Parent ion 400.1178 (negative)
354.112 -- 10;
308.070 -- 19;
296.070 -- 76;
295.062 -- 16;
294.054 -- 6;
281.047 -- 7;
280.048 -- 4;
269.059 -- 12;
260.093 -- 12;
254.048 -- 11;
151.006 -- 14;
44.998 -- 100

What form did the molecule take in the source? [M+HCOO]-
Which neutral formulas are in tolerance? C18H18ClN5O (-1.1 ppm), C12H23Cl2F4N3 (-2.6 ppm), C14H24F2NO3PS (+3.8 ppm), C19H13N7O (+4.1 ppm); 38 CHNOPSFCl formulas within 5 ppm
Determine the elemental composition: C18H18ClN5O
Label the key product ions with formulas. 354.112 C18H17ClN5O-; 308.070 C16H11ClN5-; 296.070 C15H11ClN5-
Please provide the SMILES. OCCCNc1cc(-c2ccnc(Nc3cccc(Cl)c3)n2)ccn1
Instrument: Orbitrap ID-X
CE: NCE 60%
